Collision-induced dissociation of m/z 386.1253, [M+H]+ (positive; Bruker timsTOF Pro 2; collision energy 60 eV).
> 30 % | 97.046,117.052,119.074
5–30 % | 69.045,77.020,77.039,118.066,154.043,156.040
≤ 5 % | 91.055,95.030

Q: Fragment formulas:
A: 117.052 C6H7F2+; 95.030 C6H4F+; 77.039 C6H5+; 77.020 C3H3F2+; 69.045 C3H5N2+
Q: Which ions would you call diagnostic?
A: 77.039 = phenyl
Q: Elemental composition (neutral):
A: C18H19ClF3N3O
Q: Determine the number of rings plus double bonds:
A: 9
Q: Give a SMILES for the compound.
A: O=C(NCC(c1ccc(Cl)cc1)n1ccnc1)C1CCCC1C(F)(F)F
